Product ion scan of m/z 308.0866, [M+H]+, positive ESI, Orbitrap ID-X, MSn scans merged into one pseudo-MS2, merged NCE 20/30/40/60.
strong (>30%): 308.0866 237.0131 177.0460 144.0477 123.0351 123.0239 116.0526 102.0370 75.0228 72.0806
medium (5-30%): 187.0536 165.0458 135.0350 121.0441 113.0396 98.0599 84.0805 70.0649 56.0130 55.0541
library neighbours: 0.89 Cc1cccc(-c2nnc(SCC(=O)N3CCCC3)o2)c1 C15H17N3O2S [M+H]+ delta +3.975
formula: C14H14FN3O2S
precursor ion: C14H15FN3O2S+
diagnostic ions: 70.0649 = pyrrolinium (proline/pyrrolidine immonium)
smiles: C(=O)(CSc1nnc(-c2ccccc2F)o1)N1CCCC1
